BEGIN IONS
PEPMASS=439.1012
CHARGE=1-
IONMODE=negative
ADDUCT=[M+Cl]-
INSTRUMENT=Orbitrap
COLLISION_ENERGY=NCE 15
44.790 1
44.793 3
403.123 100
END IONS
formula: C19H21FN4O3S
precursor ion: C19H21ClFN4O3S-
fragments: 403.123 C19H20FN4O3S-
groups: sulfonamide, benzene ring, aryl fluoride
smiles: Cc1[nH]c(-c2nnc(C3CCC3)o2)c(C)c1S(=O)(=O)NCc1ccccc1F
name: 5-(5-CYCLOBUTYL-1,3,4-OXADIAZOL-2-YL)-N-[(2-FLUOROPHENYL)METHYL]-2,4-DIMETHYL-1H-PYRROLE-3-SULFONAMIDE
